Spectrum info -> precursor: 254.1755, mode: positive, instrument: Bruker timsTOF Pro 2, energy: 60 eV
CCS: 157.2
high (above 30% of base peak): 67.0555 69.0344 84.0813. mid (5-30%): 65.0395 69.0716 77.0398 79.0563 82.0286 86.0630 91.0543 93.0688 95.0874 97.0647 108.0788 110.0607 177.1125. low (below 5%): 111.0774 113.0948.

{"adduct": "[M+H]+", "neutral_mass": "253.1678", "precursor_ion": "C14H24NO3+", "fragments": "97.0647 C6H9O+; 91.0543 C7H7+; 84.0813 C5H10N+; 69.0344 C4H5O+; 65.0395 C5H5+", "formula": "C14H23NO3", "groups": "amide, methoxy", "smiles": "C=C(C)C1OCCC1C(=O)NC1CCCC1OC"}
